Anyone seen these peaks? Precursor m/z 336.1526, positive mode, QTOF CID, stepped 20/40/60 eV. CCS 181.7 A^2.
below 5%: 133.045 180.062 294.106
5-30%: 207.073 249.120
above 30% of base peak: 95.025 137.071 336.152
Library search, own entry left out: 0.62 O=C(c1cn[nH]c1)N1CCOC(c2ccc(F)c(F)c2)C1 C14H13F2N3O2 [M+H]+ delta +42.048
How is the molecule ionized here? [M+H]+
Formula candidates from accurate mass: C9H21ClF3N7O (+1.5 ppm), C17H19F2N3O2 (+2.4 ppm), C14H23F2N3O2S (-7.7 ppm); 45 CHNOPSFCl formulas within 10 ppm
Write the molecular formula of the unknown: C17H19F2N3O2
Label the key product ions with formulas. 137.071 C7H9N2O+, 95.025 C4H3N2O+
Q: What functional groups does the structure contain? amide; benzene ring; morpholine; pyrazole; aryl fluoride
Structural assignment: CC(C)n1cc(C(=O)N2CCOC(c3ccc(F)c(F)c3)C2)cn1
